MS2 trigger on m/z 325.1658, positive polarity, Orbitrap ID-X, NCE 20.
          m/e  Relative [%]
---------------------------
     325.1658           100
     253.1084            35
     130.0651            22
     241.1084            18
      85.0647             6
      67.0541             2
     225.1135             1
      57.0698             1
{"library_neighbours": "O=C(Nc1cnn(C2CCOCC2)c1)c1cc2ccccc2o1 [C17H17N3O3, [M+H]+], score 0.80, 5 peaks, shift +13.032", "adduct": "[M+H]+", "candidate_formulas": "C18H20N4O2 (-0.3 ppm), C11H20N10S (-2.4 ppm), C12H26Cl2N6 (-3.3 ppm); 18 CHNOPSFCl formulas within 5 ppm", "formula": "C18H20N4O2", "smiles": "O=C(Cn1ccc2ccccc21)Nc1cnn(C2CCOCC2)c1"}
